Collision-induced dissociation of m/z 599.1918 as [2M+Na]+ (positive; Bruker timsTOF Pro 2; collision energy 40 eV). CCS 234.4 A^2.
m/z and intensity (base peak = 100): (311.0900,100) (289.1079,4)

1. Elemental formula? C17H12N4O
